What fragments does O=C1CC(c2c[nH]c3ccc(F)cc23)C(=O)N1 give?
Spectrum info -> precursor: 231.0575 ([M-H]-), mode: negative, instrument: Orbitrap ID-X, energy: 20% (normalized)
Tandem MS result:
mz & Intensity & Ion \\
41.9982 & 5 & CNO- \\
160.0564 & 8 & C10H7FN- \\
188.0511 & 8 & C11H7FNO- \\
189.0464 & 33 & C10H6FN2O- \\
231.0567 & 100 & C12H8FN2O2- \\
